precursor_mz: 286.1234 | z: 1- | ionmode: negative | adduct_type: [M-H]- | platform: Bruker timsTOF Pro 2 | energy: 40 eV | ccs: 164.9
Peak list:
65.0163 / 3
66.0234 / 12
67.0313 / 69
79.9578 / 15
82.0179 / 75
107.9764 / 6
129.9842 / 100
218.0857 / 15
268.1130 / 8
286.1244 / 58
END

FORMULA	C12H21N3O3S
NAME	N-{[1-(2-hydroxyethyl)cyclohexyl]methyl}-1H-imidazole-4-sulfonamide
SMILES	[nH]1cnc(S(=O)(=O)NCC2(CCO)CCCCC2)c1
